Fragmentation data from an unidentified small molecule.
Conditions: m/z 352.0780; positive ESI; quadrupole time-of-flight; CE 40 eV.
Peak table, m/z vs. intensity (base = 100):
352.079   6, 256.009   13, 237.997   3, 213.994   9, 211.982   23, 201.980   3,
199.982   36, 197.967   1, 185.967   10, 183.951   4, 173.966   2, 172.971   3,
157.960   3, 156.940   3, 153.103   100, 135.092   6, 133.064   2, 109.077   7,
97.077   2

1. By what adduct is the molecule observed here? [M+H]+
2. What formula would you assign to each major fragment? 256.009 C9H11BrN3O+, 211.982 C7H7BrN3+, 199.982 C6H7BrN3+, 185.967 C5H5BrN3+, 183.951 C5H3BrN3+, 153.103 C8H13N2O+, 135.092 C8H11N2+, 109.077 C6H9N2+
3. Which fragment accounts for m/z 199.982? C6H7BrN3+
4. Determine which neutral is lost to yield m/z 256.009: C5H8N2
5. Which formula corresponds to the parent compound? C14H18BrN5O
6. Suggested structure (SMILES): Cc1cc(C)n(CC2CN(c3ncc(Br)cn3)CCO2)n1
7. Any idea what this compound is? 4-(5-bromopyrimidin-2-yl)-2-[(3,5-dimethyl-1H-pyrazol-1-yl)methyl]morpholine
